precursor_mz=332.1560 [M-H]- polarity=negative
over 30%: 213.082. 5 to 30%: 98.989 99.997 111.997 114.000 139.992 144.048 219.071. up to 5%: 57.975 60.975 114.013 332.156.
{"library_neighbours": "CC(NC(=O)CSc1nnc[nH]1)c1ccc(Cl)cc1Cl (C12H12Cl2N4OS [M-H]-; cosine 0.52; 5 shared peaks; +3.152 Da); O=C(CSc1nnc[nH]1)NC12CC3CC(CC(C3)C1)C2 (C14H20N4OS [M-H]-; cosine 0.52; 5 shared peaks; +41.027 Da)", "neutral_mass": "333.1623", "formula": "C16H23N5OS", "groups": "amide, thioether, benzene ring", "smiles": "Cc1ccc(CNn2cnnc2SCC(=O)NC(C)(C)C)cc1", "instrument": "Orbitrap ID-X", "collision_energy": "merged NCE 15/20/60"}
